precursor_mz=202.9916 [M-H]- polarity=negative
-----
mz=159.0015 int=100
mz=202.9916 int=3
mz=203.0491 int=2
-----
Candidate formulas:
C8H6ClFO3 (-0.4 ppm), C7H6FO4P (+0.5 ppm), C9HF5 (-4.7 ppm); 6 CHNOPSFCl formulas within 5 ppm
Assigned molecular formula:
C8H6ClFO3
Enter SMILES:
COc1cc(Cl)c(F)c(C(=O)O)c1
Compound:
3-chloro-2-fluoro-5-methoxybenzoic acid
MS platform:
Orbitrap ID-X
Energy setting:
NCE 20
